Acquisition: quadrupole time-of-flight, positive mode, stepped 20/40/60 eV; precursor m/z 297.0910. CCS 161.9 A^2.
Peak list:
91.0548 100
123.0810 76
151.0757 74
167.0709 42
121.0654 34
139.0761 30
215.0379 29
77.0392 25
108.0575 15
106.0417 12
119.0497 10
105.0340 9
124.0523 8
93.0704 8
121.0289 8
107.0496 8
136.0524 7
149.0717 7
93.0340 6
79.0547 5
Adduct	[M+H]+
Formula	C13H16N2O4S
Name	1-(2,5-dimethoxy-4-methylbenzenesulfonyl)-3-methyl-1H-pyrazole
Smiles	COc1cc(S(=O)(=O)n2ccc(C)n2)c(OC)cc1C
